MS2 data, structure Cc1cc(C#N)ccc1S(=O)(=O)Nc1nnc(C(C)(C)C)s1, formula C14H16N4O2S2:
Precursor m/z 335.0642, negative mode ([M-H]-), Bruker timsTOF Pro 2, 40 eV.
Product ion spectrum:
m/z | rel_int
:--- | :---
116.0509 | 0.12
132.0461 | 0.09
156.0574 | 0.21
180.0127 | 0.07
220.0190 | 1.00
CCS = 177.3
